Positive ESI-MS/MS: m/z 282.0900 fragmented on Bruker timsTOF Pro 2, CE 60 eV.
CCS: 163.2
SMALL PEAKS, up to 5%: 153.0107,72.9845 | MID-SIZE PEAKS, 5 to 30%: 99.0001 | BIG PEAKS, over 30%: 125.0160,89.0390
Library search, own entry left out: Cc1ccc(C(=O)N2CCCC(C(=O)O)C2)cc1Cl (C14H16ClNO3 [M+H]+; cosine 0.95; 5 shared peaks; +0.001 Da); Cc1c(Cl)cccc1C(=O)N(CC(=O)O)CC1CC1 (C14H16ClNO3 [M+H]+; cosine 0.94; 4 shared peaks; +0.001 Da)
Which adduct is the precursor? [M+H]+
Which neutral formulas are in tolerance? C12H15N3O3S (-2.5 ppm), C14H16ClNO3 (+3.0 ppm), C10H9F2N7O (-3.3 ppm), C12H18ClF2NS (+3.8 ppm); 34 CHNOPSFCl formulas within 10 ppm
Provide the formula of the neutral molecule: C14H16ClNO3
m/z 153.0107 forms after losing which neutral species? C6H11NO2
What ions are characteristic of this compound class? 125.0160 = chlorobenzyl
Identify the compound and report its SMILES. Cc1c(Cl)cccc1C(=O)NC(CC1CC1)C(=O)O
